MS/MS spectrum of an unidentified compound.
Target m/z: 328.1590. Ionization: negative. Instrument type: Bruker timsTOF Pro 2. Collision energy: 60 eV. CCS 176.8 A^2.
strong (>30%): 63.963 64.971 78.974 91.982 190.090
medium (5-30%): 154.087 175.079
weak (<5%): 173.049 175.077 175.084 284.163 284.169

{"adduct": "[M-H]-", "formula": "C16H27NO4S", "smiles": "CC1(CS(=O)(=O)N2CCC3(C(=O)O)CCCC23)CCCCC1"}
